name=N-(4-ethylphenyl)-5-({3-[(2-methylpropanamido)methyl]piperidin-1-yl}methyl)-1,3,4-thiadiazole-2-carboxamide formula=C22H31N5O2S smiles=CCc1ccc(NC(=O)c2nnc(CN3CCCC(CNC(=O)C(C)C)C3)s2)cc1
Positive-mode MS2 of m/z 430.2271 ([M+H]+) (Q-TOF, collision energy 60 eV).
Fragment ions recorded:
84.081,24 <C5H10N+>
94.066,4 <C6H8N+>
95.073,3 <C6H9N+>
96.081,23 <C6H10N+>
98.097,27 <C6H12N+>
108.082,3 <C7H10N+>
110.097,86 <C7H12N+>
127.124,50 <C7H15N2+>
128.108,2 <C7H14NO+>
154.124,4 <C9H16NO+>
169.171,2 <C10H21N2+>
197.166,100 <C11H21N2O+>
Collision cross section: 217.2
